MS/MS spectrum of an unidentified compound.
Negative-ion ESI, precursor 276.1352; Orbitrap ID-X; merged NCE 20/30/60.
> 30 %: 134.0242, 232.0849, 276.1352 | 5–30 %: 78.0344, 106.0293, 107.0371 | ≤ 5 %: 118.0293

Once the [M-H]- adduct is accounted for, M = 276.1352 + 1.0073 = 277.1425 Da.
With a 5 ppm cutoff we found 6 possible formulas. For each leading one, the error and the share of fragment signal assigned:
C12H21F2N3S +0.2 ppm, 46%
C14H19N3O3 -0.6 ppm, 100%
C9H20ClN7O +2.5 ppm, 50%
C8H20N7O2P +3.1 ppm, 12%
C11H20FN3O4 -4.7 ppm, 48%
Preferred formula C14H19N3O3 -- -0.6 ppm, RDBE 7, strongest fragment support.
Here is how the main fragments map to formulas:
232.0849 C12H12N2O3-, loss of C2H6N
134.0242 C7H4NO2-, loss of C7H14N2O
118.0293 C7H4NO-, loss of C7H14N2O2
107.0371 C6H5NO-, loss of C8H13N2O2
106.0293 C6H4NO-, loss of C8H14N2O2
78.0344 C5H4N-, loss of C9H14N2O3
Substructures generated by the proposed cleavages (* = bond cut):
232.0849 *Oc1ccc(NC(=O)C2CCC(=O)NC2)cc1
134.0242 *Oc1ccc(NC(*)=O)cc1
118.0293 *C(=O)Nc1ccc(*)cc1
107.0371 *Nc1ccc(O*)cc1
Hence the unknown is NCCOc1ccc(NC(=O)C2CCC(=O)NC2)cc1, corresponding to C14H19N3O3.
Other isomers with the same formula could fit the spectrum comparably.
